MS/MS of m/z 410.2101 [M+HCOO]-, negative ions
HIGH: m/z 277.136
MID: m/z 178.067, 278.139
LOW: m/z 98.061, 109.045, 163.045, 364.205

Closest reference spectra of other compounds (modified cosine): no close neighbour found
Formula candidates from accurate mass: C19H28FN3O3 (+1.2 ppm), C17H30F3N3S (+1.8 ppm), C27H27N (-6.7 ppm), C14H26F3N7O (-8.8 ppm); 35 CHNOPSFCl formulas within 10 ppm
Elemental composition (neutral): C19H28FN3O3
Annotated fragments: 277.136 C15H18FN2O2-; 178.067 C10H9FNO-
Resolved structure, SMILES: c1cc(C)c(F)cc1C(C)NC(=O)N1CCCC(O)(CC(=O)N(C)C)C1
Instrument: Bruker timsTOF Pro 2
CE: 20/40/60 eV combined
Collision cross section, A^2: 198.3
